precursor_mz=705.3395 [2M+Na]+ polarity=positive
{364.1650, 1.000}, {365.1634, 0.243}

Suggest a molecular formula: C19H23N3O3. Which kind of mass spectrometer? Bruker timsTOF Pro 2. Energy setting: 20/40/60 eV combined. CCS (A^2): 276.9.
